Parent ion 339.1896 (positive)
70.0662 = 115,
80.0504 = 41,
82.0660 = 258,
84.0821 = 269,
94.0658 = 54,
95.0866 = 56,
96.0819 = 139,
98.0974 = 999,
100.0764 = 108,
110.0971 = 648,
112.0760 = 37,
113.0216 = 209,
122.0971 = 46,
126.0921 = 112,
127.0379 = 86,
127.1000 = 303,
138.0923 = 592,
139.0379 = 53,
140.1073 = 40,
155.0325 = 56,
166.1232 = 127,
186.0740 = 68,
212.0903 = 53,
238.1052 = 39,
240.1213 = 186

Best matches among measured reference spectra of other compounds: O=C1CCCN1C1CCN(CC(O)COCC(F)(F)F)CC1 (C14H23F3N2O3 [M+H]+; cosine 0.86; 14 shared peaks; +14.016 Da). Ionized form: [M+H]+. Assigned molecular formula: C15H25F3N2O3. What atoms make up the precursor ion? C15H26F3N2O3+. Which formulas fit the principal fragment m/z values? 127.1000 C7H13NO+, 110.0971 C7H12N+, 98.0974 C6H12N+. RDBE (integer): 3. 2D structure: O=C1CCCCN1C1CCN(CC(O)COCC(F)(F)F)CC1. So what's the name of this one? 1'-[2-hydroxy-3-(2,2,2-trifluoroethoxy)propyl]-[1,4'-bipiperidin]-2-one. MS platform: Bruker timsTOF Pro 2. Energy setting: 60 eV. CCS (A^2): 174.4.
